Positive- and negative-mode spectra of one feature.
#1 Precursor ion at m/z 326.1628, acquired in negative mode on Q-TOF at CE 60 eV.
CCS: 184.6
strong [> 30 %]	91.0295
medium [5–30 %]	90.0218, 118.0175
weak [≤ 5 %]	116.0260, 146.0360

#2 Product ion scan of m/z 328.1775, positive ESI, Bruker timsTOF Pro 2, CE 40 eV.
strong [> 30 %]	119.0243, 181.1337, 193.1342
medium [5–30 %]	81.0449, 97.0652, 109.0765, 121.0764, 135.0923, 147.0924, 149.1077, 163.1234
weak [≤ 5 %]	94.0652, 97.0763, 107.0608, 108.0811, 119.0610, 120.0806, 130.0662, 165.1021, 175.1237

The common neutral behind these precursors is 327.1701 from 326.1628 as [M-H]-; 327.1702 from 328.1775 as [M+H]+.
What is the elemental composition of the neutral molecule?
C17H21N5O2
Fragment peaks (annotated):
from the [M+H]+ precursor, 193.1342 C11H17N2O+; 181.1337 C10H17N2O+; 135.0923 C8H11N2+; 119.0243 C6H3N2O+; 109.0765 C6H9N2+
Structural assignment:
C1CCC(CNC(=O)c2c[nH]c(C#N)c2)C(c2ccnn2CC)O1
